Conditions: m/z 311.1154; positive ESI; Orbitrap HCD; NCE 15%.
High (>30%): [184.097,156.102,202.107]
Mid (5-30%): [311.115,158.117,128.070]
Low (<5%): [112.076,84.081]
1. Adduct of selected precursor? [M+H]+
2. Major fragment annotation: 184.097 C9H14NO3+, 158.117 C8H16NO2+, 156.102 C8H14NO2+, 128.070 C6H10NO2+, 112.076 C6H10NO+
3. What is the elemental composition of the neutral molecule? C15H19ClN2O3
4. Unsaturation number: 7
5. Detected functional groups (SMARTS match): ester; urea; benzene ring; piperidine; aryl chloride
6. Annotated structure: CCOC(=O)C1CCN(C(=O)Nc2ccccc2Cl)CC1
